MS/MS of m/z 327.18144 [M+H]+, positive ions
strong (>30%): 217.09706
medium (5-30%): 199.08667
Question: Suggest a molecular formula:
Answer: C18H22N4O2
Question: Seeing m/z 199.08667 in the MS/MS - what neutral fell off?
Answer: C6H12N2O
Question: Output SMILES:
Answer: Cc1cccc(-c2nc(C(=O)N3CC(=O)N(C)C(C)C3)c(C)[nH]2)c1
Question: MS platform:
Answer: Orbitrap ID-X
Question: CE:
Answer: NCE 30%
